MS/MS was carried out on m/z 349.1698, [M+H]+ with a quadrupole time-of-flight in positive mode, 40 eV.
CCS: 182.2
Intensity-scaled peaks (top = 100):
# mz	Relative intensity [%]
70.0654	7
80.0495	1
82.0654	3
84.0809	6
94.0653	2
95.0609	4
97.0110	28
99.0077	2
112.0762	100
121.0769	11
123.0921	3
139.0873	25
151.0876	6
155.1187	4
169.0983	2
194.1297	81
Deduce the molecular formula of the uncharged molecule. C17H24N4O2S
Report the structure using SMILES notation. Cc1cnn(CC2CN(CC(=O)N(C)Cc3ccsc3)CCO2)c1
